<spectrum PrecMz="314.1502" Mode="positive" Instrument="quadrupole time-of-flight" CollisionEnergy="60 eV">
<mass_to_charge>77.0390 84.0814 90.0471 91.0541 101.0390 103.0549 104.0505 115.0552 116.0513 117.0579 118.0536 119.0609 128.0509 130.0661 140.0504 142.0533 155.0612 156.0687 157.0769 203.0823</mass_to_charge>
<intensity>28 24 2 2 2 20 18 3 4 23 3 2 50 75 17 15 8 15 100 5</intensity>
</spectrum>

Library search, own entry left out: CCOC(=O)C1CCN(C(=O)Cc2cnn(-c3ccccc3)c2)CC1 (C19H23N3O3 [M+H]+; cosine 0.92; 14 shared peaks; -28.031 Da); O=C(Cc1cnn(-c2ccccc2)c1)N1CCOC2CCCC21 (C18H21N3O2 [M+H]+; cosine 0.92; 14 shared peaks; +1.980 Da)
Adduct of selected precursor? [M+H]+
Composition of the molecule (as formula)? C17H19N3O3
What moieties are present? carboxylic acid, amide, benzene ring, piperidine, pyrazole
Tentative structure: c1cccc(-n2cc(CC(=O)N3CCCCC3C(=O)O)cn2)c1
Name: 1-[2-(1-phenyl-1H-pyrazol-4-yl)acetyl]piperidine-2-carboxylic acid
